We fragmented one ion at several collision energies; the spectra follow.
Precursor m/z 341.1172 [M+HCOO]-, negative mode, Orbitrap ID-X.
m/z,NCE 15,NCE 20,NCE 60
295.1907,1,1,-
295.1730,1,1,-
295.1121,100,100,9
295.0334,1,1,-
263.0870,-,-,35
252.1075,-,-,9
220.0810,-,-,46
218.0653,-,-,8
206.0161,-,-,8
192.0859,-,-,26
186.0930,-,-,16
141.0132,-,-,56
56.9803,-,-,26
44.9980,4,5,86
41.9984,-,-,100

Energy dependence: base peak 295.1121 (C14H19N2O3S-) at low CE -> 41.9984 (CNO-) at high CE.
Fragments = 295.1121 C14H19N2O3S-; 263.0870 C13H15N2O2S-; 220.0810 C12H14NOS-; 192.0859 C11H14NS-; 141.0132 C5H5N2OS-; 41.9984 CNO-
Formula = C14H20N2O3S
Smiles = COC1(C(=O)Nc2csc(C(N)=O)c2)CCCCCC1
